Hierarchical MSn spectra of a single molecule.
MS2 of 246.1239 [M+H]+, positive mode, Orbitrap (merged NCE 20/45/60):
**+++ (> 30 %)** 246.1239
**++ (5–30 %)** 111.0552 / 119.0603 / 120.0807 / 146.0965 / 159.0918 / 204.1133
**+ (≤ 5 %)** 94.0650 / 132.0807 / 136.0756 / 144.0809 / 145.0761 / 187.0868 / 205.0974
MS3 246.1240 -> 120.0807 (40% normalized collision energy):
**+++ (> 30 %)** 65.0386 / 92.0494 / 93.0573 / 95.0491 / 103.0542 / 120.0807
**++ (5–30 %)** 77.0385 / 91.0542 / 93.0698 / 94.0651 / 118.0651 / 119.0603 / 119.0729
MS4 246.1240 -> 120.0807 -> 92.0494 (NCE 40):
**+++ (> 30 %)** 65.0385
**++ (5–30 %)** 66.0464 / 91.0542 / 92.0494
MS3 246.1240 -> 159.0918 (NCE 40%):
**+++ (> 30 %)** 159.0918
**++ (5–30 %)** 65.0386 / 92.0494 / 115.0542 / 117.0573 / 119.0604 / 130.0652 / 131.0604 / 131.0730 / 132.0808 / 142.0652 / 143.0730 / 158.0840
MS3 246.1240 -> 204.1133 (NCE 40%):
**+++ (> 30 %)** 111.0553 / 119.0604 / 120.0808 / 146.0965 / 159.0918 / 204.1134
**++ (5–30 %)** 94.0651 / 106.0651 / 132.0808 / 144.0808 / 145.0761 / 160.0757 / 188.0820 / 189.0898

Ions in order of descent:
C13H16N3O2+ -(C3H5NO2)-> C10H11N2+
C13H16N3O2+ -(C2H2O)-> C11H14N3O+
{"formula": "C13H15N3O2", "class": "Benzene and substituted derivatives / Anilides", "smiles": "CC(=O)Nc1ccc(C2=NNC(=O)CC2C)cc1"}
